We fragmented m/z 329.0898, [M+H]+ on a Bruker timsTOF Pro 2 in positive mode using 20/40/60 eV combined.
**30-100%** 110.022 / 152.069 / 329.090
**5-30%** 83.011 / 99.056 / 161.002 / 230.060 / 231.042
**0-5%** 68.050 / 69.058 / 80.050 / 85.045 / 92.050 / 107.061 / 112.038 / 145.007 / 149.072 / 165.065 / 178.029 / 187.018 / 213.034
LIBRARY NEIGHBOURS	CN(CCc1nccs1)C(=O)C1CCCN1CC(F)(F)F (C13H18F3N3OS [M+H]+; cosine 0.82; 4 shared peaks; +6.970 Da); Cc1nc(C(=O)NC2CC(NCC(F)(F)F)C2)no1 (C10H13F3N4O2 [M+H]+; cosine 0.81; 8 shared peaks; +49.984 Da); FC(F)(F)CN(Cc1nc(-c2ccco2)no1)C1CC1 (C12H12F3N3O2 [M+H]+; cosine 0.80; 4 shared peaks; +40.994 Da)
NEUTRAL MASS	328.0817
FORMULA	C10H15F3N4O3S
PRECURSOR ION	C10H16F3N4O3S+
SMILES	Cc1onc(N)c1S(=O)(=O)NC1CC(NCC(F)(F)F)C1
